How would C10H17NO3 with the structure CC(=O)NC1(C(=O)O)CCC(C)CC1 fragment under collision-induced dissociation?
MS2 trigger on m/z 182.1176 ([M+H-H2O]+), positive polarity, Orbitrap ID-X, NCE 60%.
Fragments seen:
abundant, over 30% | 95.0852 [C7H11+] 112.1117 [C7H14N+] 67.0539 [C5H7+]
less abundant, 5 to 30% | 43.0177 [C2H3O+] 56.0492 [C3H6N+] 55.0540 [C4H7+] 93.0694 [C7H9+]
low abundance, up to 5% | 72.0439 [C3H6NO+]
